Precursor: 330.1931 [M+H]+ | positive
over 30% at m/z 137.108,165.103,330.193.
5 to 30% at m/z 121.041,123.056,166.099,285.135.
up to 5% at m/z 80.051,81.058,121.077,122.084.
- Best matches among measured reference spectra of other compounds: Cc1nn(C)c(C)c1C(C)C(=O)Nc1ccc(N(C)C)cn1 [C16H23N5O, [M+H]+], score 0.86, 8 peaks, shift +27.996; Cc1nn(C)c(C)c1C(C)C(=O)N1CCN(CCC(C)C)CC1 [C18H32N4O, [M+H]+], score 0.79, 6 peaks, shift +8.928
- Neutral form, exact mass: 329.1852
- Formulas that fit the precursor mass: C17H23N5O2 (+2.0 ppm), C16H28ClN3O2 (-3.6 ppm), C11H25F2N5O4 (-5.0 ppm), C14H29F2NO3S (+6.7 ppm), C10H28FN7S2 (+8.1 ppm); 26 CHNOPSFCl formulas within 10 ppm
- Elemental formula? C17H23N5O2
- Major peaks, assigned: 285.135 C15H17N4O2+, 166.099 C8H12N3O+, 165.103 C9H13N2O+, 137.108 C8H13N2+, 123.056 C6H7N2O+, 122.084 C7H10N2+, 121.041 C6H5N2O+
- Which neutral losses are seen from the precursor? C2H7N (dimethylamine or ethylamine) to 285.135
- Which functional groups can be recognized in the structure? amide, pyridine, pyrazole
- Inferred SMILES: Cc1nn(C)c(C)c1C(C)C(=O)Nc1ccc(C(=O)N(C)C)cn1
- Which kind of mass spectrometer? Bruker timsTOF Pro 2
- Collision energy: stepped 20/40/60 eV
- Collision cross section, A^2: 187.7
